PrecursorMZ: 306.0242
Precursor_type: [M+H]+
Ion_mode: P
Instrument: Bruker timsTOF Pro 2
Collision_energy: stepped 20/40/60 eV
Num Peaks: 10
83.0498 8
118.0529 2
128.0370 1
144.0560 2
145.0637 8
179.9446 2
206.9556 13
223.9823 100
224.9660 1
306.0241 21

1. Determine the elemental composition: C13H12BrN3O
2. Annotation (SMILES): CC1CC1C(=O)Nc1ccc2cc(Br)cnc2n1
